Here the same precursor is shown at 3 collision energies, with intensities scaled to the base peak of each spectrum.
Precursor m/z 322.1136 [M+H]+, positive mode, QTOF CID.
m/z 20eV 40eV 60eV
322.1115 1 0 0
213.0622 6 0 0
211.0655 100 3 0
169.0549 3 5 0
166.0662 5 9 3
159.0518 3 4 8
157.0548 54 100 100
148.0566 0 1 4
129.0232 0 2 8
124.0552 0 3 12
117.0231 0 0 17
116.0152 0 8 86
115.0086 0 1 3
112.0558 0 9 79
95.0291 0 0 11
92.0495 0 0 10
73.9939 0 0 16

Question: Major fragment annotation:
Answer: 211.0655 C8H11N4OS+; 124.0552 C7H7FN+; 117.0231 C2H5N4S+; 112.0558 C6H7FN+; 95.0291 C6H4F+; 92.0495 C6H6N+
Question: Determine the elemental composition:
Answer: C14H16FN5OS
Question: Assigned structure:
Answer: Nc1nnc(SCCC(=O)Nc2cccc(F)c2)n1C1CC1
Question: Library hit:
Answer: 3-[(5-amino-4-cyclopropyl-4H-1,2,4-triazol-3-yl)sulfanyl]-N-(3-fluorophenyl)propanamide
